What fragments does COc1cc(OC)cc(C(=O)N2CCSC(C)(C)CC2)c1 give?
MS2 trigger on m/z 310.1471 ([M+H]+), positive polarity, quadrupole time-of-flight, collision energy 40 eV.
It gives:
77.0393 122
79.0548 24
92.0264 25
94.0419 28
107.0132 39
107.0497 153
109.0653 56
122.0367 471
137.0602 793
165.0551 999
